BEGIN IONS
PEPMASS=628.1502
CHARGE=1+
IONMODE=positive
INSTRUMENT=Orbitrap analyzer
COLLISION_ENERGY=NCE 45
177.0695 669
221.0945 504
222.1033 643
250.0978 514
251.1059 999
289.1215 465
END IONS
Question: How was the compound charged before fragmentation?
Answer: [M+H]+
Question: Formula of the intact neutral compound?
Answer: C29H27F2N5O5S2
Question: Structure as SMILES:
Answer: O=S(C)(=O)N1CCN(CC#Cc2ccnc3ccc(-c4cnc(OC)c(NS(=O)(=O)c5ccc(F)cc5F)c4)cc23)CC1
